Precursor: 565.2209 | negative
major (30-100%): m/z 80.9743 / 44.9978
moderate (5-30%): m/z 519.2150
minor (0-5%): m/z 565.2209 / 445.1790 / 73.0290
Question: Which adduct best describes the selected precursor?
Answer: [M+HCOO]-
Question: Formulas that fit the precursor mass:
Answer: C28H37ClO7 (-0.2 ppm), C21H38FN6O2PS2 (+1.5 ppm), C29H32F4O4 (-1.9 ppm), C28H25FN10 (-4.0 ppm); 175 CHNOPSFCl formulas within 5 ppm
Question: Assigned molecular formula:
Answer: C28H37ClO7
Question: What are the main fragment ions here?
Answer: 519.2150 C28H36ClO7-; 44.9978 CHO2-
Question: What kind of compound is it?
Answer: Pregnane steroids
Question: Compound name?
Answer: Beclomethasone dipropionate
Question: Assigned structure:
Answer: CCC(=O)OCC(=O)C1(OC(=O)CC)C(C)CC2C3CCC4=CC(=O)C=CC4(C)C3(Cl)C(O)CC21C
Question: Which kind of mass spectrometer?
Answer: Orbitrap ID-X
Question: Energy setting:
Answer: stepped or merged NCE 15/20/60
